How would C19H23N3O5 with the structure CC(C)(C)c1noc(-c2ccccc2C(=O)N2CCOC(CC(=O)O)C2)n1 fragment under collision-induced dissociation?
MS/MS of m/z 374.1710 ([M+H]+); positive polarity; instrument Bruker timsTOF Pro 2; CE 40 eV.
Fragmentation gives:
large [>30%]: 173.035
medium [5-30%]: 130.029,147.045,174.055
small [<5%]: 86.061,200.072
CCS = 184.6
